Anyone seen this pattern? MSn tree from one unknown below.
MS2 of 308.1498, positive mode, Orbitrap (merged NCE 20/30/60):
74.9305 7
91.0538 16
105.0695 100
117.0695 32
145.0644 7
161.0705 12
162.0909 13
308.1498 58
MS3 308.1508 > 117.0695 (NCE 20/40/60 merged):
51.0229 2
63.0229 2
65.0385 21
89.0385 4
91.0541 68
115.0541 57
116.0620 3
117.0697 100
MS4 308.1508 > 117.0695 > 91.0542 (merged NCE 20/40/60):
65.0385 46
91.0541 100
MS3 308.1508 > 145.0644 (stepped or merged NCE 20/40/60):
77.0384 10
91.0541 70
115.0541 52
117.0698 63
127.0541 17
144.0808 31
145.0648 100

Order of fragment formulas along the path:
C17H18N5O+ -(C7H9N5)-> C10H9O+
Question: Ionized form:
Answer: [M+H]+
Question: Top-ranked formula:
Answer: C17H17N5O
Question: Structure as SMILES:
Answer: CC(NC(=O)Cn1nnc(-c2ccccc2)n1)c1ccccc1
Question: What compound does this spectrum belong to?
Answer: N-(1-phenylethyl)-2-(5-phenyl-2H-tetraazol-2-yl)acetamide
